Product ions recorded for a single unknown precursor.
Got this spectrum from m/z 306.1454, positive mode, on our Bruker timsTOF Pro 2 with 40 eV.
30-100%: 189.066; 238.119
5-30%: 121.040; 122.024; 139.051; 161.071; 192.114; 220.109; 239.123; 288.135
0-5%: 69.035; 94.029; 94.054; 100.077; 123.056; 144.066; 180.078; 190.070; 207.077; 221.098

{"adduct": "[M+H]+", "neutral_mass": "305.1376", "precursor_ion": "C15H20N3O4+", "fragments": "238.119 C11H16N3O3+, 189.066 C10H9N2O2+, 121.040 C6H5N2O+", "formula": "C15H19N3O4", "rdbe": "8", "groups": "amide; alcohol; pyridine; pyrrolidine", "smiles": "O=C(Nc1cc(C(=O)N2CC(O)CC2CO)ccn1)C1CC1"}
